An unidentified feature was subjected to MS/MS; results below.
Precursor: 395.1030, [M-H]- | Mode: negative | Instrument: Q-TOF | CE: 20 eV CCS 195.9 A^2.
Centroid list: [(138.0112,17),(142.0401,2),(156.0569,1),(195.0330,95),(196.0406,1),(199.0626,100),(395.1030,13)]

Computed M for [M-H]-: 395.1030 + 1.0073 = 396.1103
How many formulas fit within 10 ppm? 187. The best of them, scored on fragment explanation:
C16H20N4O6S -0.2 ppm, 100%
C19H17ClN6O2 +0.3 ppm, 100%
C18H17N6O3P +0.8 ppm, 100%
C24H16N2O4 -1.8 ppm, 100%
Peak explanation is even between C19H17ClN6O2 and C24H16N2O4. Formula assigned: C19H17ClN6O2 (+0.3 ppm, RDBE 14).
Peak-by-peak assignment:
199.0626 C10H7N4O-, loss of C9H9ClN2O
195.0330 C9H8ClN2O-, loss of C10H8N4O
138.0112 C7H5ClN-, loss of C12H11N5O2
The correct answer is 2-chloro-N-methyl-4-[({4-methyl-5-oxo-4H,5H-[1,2,4]triazolo[4,3-a]quinazolin-1-yl}methyl)amino]benzamide, C19H17ClN6O2, SMILES CNC(=O)c1ccc(NCc2nnc3n(C)c(=O)c4ccccc4n23)cc1Cl.
